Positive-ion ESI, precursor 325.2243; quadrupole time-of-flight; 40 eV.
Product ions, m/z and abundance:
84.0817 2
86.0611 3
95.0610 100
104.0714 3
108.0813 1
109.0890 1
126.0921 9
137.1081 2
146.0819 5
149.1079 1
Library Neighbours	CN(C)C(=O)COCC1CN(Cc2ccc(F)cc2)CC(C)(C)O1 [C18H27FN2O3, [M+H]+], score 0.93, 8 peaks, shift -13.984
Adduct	[M+H]+
Formula	C16H28N4O3
Precursor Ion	C16H29N4O3+
Fragments	146.0819 C6H12NO3+, 126.0921 C7H12NO+, 95.0610 C5H7N2+, 86.0611 C4H8NO+
Smiles	CN(C)C(=O)COCC1CN(Cc2ccnn2C)CC(C)(C)O1
